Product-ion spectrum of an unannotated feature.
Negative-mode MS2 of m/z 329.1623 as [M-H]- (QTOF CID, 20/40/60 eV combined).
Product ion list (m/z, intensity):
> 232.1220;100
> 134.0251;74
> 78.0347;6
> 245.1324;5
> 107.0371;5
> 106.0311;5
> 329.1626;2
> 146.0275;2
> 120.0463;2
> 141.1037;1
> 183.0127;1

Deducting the [M-H]- adduct from the precursor gives 329.1623 + 1.0073 = 330.1696 Da.
Got 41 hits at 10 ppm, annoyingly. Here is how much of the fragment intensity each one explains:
C10H22N10OS -0.9 ppm, 100%
C17H22N4O3 +1.2 ppm, 100%
C11H23N8O2P +4.3 ppm, 100%
C10H19FN10O2 +5.8 ppm, 100%
C15H21F3N4O +8.6 ppm, 99%
Fragment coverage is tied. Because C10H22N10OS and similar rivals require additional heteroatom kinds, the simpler C17H22N4O3 is chosen (+1.2 ppm; RDBE 9).
Product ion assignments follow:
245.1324 C14H17N2O2-, loss of C3H4N2O
134.0251 C7H4NO2-, loss of C10H17N3O
106.0311 C6H4NO-, loss of C11H17N3O2
78.0347 C5H4N-, loss of C12H17N3O3
Parts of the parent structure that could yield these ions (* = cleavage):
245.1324 *COc1ccc(NC(=O)CCC2CCNC2)cc1
134.0251 *Oc1ccc(NC(*)=O)cc1
106.0311 *Nc1ccc(O*)cc1
Our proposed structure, Cc1noc(COc2ccc(NC(=O)CCC3CCNC3)cc2)n1, matches the formula C17H22N4O3.
